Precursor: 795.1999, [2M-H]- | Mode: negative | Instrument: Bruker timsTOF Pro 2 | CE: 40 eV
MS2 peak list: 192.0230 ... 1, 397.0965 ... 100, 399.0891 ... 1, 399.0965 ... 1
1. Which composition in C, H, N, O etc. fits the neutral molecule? C21H19ClN2O4
2. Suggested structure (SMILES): O=C(Cc1coc(-c2ccc(Cl)cc2)n1)N1CCOC(c2cccc(O)c2)C1
